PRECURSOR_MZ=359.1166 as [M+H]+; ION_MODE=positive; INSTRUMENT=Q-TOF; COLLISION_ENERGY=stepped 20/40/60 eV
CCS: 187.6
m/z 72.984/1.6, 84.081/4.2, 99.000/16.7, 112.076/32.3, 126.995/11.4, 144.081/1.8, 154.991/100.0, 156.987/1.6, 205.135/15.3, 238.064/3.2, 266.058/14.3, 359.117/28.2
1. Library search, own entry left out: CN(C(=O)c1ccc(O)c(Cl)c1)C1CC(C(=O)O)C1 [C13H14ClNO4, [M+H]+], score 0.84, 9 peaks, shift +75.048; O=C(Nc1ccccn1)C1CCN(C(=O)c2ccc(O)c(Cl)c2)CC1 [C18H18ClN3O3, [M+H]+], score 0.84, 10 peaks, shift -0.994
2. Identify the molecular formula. C19H19ClN2O3
3. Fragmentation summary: 154.991 C7H4ClO2+; 112.076 C6H10NO+; 99.000 C5H4Cl+
4. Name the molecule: 1-(3-chloro-4-hydroxybenzoyl)-N-phenylpiperidine-4-carboxamide
5. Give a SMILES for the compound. O=C(Nc1ccccc1)C1CCN(C(=O)c2ccc(O)c(Cl)c2)CC1
